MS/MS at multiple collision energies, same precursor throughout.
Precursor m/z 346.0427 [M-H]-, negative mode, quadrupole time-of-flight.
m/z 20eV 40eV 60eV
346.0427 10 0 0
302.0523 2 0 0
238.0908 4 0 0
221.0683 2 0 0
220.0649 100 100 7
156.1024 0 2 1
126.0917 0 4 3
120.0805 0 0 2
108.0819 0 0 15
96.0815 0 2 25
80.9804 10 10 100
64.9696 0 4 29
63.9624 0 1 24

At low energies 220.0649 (C8H14NO4S-) dominates the spectrum; 80.9804 (C4HS-) does so at high energies.
{"fragments": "220.0649 C8H14NO4S-, 108.0819 C7H10N-, 96.0815 C6H10N-, 80.9804 C4HS-, 64.9696 HO2S-, 63.9624 O2S-", "formula": "C13H17NO6S2", "smiles": "C1CC2(CCO1)CN(S(=O)(=O)c1cc(C(=O)O)cs1)CCO2"}
